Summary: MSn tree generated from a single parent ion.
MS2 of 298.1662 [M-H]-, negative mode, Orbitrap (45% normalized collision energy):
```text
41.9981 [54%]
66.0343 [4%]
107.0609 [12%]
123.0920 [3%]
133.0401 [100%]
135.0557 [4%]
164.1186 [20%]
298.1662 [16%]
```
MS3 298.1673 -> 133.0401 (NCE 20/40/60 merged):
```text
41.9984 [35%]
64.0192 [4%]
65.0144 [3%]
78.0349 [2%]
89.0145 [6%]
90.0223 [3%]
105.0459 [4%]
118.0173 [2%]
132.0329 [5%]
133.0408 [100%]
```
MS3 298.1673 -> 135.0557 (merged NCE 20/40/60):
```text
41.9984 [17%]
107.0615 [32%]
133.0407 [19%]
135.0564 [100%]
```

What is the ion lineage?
C16H20N5O- -(C9H15N3)-> C7H5N2O-
C16H20N5O- -(C9H13N3)-> C7H7N2O-
1. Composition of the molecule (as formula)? C16H21N5O
2. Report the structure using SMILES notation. Cc1cc(NC(=O)N2CCC(Cc3cnn(C)c3)C2)ccn1
